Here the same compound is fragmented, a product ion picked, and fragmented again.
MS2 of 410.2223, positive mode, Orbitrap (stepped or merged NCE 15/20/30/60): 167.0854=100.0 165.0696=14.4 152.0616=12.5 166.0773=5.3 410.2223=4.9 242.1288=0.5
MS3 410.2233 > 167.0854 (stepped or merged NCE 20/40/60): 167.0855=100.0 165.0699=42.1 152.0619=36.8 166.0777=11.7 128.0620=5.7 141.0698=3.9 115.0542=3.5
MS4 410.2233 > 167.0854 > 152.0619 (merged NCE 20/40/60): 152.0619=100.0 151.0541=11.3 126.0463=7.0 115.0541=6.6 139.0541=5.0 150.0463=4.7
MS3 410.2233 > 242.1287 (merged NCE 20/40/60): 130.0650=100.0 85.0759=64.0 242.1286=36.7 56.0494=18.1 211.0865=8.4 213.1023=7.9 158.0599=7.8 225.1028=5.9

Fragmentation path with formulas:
C27H28N3O+ -(C14H17N3O)-> C13H11+ -(CH3)-> C12H8+
C27H28N3O+ -(C13H12)-> C14H16N3O+
Adduct: [M+H]+
Formula: C27H27N3O
Smiles: O=C(Cc1c[nH]c2ccccc12)N1CCN(C(c2ccccc2)c2ccccc2)CC1
